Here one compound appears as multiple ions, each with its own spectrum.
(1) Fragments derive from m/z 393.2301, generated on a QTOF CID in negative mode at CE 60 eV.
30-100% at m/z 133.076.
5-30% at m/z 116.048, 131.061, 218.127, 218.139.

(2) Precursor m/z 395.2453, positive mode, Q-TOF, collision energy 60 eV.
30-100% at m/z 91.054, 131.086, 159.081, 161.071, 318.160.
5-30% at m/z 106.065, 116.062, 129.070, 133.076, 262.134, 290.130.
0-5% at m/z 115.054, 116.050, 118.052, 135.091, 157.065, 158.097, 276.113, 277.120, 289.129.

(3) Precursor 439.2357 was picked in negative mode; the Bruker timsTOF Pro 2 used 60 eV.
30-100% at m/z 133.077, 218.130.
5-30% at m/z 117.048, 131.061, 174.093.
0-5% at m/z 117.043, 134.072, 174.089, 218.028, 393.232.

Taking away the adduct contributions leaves 394.2374 from 393.2301 as [M-H]-; 394.2380 from 395.2453 as [M+H]+; 394.2375 from 439.2357 as [M+HCOO]-.
formula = C23H30N4O2
fragments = from the [M-H]- precursor, 218.127 C12H16N3O-, 133.076 C8H9N2-, 131.061 C8H7N2-
smiles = CC(C)NC(=O)c1cnn2c1CC(CNC(=O)c1ccc3c(c1)CCCC3)CC2
